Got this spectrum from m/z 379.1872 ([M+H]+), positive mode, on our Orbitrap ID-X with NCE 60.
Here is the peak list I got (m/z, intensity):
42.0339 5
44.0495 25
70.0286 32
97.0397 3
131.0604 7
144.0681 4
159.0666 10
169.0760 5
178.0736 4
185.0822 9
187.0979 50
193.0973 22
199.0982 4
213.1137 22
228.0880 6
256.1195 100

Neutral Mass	378.1804
Precursor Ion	C20H23N6O2+
Formula	C20H22N6O2
Rdbe	13
Groups	methoxy; urea; benzene ring; pyrazole
Smiles	COc1ccccc1NC(=O)NCCn1nc(-c2cnccn2)cc1C1CC1
